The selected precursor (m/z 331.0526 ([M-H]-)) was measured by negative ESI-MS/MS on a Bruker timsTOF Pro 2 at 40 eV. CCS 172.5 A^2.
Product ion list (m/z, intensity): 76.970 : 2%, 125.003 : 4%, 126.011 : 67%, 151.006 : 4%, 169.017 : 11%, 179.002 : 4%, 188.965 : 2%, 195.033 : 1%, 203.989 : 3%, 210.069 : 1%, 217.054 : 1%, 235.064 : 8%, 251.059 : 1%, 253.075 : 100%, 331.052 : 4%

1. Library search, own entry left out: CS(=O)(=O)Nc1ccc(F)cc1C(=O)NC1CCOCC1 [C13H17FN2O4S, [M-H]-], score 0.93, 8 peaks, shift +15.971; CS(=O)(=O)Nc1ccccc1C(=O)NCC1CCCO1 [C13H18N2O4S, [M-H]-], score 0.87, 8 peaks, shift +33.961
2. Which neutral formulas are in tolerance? C13H17ClN2O4S (+0.4 ppm), C9H16ClF2N4O3P (-5.4 ppm), C11H8N8O5 (-5.7 ppm), C10H12F4N2O6 (-9.9 ppm); 103 CHNOPSFCl formulas within 10 ppm
3. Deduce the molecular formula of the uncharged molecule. C13H17ClN2O4S
4. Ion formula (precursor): C13H16ClN2O4S-
5. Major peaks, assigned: 253.075 C12H14ClN2O2-; 169.017 C7H6ClN2O-; 126.011 C6H5ClN-
6. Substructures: amide, aniline nitrogen, sulfonamide, benzene ring, aryl chloride
7. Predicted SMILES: CS(=O)(=O)Nc1ccc(Cl)cc1C(=O)NCC1CCCO1
8. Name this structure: 5-chloro-2-methanesulfonamido-N-[(oxolan-2-yl)methyl]benzamide
